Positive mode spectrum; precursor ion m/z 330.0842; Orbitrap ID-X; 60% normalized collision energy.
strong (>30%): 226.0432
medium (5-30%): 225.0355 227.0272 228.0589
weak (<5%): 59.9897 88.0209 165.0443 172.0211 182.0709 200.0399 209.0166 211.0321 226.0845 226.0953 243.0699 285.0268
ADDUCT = [M+H]+
PRECURSOR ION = C15H16N5S2+
FORMULA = C15H15N5S2
GROUPS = aniline nitrogen; benzene ring; thiophene; pyrimidine
SMILES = CCNC(=S)NNc1ncnc2scc(-c3ccccc3)c12
